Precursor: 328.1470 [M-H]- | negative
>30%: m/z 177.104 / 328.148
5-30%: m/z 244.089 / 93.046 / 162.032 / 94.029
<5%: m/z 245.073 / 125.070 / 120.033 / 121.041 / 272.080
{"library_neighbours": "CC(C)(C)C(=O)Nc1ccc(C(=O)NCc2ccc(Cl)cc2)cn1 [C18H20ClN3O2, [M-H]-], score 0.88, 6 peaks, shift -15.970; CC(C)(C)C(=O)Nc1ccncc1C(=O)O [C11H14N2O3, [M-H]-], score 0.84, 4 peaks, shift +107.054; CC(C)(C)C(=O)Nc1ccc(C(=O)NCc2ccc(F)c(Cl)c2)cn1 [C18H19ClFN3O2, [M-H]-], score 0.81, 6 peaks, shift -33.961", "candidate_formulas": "C18H20FN3O2 (+1.0 ppm), C15H21F2N3O3 (-2.5 ppm), C8H21F2N9OS (-4.6 ppm), C13H20F5N3O (+4.9 ppm); 39 CHNOPSFCl formulas within 10 ppm", "formula": "C18H20FN3O2", "fragments": "244.089 C13H11FN3O-; 177.104 C10H13N2O-; 162.032 C7H4N3O2-; 93.046 C5H5N2-", "smiles": "CC(C)(C)C(=O)Nc1ccc(C(=O)NCc2ccc(F)cc2)cn1", "instrument": "Bruker timsTOF Pro 2", "collision_energy": "40 eV", "ccs": "192.4"}
